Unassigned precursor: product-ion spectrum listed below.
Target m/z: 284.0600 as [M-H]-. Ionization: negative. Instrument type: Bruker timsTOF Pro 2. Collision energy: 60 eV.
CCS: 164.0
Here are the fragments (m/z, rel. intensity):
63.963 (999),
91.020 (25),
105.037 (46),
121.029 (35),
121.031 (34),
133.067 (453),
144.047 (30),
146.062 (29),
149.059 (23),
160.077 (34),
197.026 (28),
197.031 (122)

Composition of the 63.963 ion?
O2S-
Seeing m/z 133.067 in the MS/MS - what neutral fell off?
C3H5NO4S
Composition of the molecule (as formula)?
C12H15NO5S
What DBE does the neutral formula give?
6
Substructures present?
carboxylic acid, sulfonamide, benzene ring
Annotation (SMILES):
c1cc2c(cc1S(=O)(=O)N(C)CC(=O)O)CC(C)O2
Molecule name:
2-(N-methyl-2-methyl-2,3-dihydro-1-benzofuran-5-sulfonamido)acetic acid
